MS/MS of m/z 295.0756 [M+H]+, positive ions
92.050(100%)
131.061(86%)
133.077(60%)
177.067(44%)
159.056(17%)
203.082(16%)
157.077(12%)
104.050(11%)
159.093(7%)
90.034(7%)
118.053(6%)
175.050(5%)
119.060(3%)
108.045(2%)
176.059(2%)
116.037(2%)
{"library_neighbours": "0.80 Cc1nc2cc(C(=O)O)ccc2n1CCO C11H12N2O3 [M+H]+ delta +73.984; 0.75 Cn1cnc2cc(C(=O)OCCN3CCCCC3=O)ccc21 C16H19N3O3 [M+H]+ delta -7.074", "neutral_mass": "294.0674", "formula": "C13H14N2O4S", "fragments": "203.082 C11H11N2O2+; 177.067 C9H9N2O2+; 159.093 C10H11N2+; 159.056 C9H7N2O+; 157.077 C10H9N2+; 133.077 C8H9N2+; 131.061 C8H7N2+; 118.053 C7H6N2+", "rdbe": "8", "smiles": "Cc1nc2cc(C(=O)O)ccc2n1C1CCS(=O)(=O)C1", "instrument": "Bruker timsTOF Pro 2", "collision_energy": "60 eV", "ccs": "168.9"}
